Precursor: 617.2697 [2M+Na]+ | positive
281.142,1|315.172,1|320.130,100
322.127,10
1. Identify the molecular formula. C15H23NO3S
2. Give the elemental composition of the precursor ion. C30H46N2NaO6S2+
3. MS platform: Bruker timsTOF Pro 2
4. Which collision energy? 20 eV
5. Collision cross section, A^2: 243.7
